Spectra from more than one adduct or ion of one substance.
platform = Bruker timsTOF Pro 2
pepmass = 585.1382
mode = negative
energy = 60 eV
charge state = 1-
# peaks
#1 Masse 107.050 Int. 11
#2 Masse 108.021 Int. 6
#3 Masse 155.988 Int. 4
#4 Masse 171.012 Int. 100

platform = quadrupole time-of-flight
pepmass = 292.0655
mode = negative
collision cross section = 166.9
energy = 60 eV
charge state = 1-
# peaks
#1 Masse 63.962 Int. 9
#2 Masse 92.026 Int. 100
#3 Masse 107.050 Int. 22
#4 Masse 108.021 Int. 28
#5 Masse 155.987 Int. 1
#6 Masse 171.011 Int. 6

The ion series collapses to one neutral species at 293.0727 from 585.1382 as [2M-H]-, 293.0728 from 292.0655 as [M-H]-.
Question: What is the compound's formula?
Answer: C14H15NO4S
Question: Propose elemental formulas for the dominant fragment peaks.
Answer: from the [2M-H]- precursor, 171.012 C7H7O3S-; 155.988 C6H4O3S-; 107.050 C7H7O-
Question: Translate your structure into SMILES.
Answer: COc1ccc(S(=O)(=O)Nc2ccc(C)cc2O)cc1
